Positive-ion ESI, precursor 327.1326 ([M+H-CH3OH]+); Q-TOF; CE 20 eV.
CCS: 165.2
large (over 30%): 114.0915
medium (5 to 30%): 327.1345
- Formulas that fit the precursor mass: C17H21F3N2O3 (+3.1 ppm), C14H28ClFN2O3S (+6.2 ppm), C10H27ClN8S2 (+7.5 ppm), C15H21ClF2N6 (+8.7 ppm); 73 CHNOPSFCl formulas within 10 ppm
- State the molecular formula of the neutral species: C17H21F3N2O3
- What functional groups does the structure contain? amide, methoxy, benzene ring, pyrrolidine, trifluoromethyl
- Best-matching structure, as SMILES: CNC(=O)C1(COC)CCCN1C(=O)Cc1ccccc1C(F)(F)F
